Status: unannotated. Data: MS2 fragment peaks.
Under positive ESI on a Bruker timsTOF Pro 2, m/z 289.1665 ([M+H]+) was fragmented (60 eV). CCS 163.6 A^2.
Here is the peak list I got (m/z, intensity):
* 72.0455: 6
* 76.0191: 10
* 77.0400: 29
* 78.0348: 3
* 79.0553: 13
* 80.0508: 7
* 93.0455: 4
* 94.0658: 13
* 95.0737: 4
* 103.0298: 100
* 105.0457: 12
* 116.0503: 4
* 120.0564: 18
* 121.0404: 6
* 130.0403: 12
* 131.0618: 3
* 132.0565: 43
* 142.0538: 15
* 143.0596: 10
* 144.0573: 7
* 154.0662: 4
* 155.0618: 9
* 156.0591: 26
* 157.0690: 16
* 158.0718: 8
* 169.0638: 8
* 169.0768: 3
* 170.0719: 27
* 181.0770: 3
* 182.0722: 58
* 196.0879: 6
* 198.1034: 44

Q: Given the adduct [M+H]+, what is the neutral mass? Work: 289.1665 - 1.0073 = 288.1592 Da.
Mass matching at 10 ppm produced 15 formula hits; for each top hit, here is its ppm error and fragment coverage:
C15H20N4O2 +2.1 ppm, 83%
C9H22F2N4O4 -5.9 ppm, 46%
C8H17FN10O +7.4 ppm, 65%
The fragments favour C15H20N4O2 (+2.1 ppm; RDBE 8).
Product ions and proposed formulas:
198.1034 C12H12N3+, loss of C3H9NO2
182.0722 C11H8N3+, loss of C4H13NO2
170.0719 C10H8N3+, loss of C5H13NO2
132.0565 C7H6N3+, loss of C8H15NO2
120.0564 C6H6N3+, loss of C9H15NO2
103.0298 C6H3N2+, loss of C9H18N2O2
77.0400 C6H5+, loss of C9H16N4O2
Best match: CN(C)C(=O)CC1(O)CCCN(c2cccc(C#N)n2)C1 [C15H20N4O2]
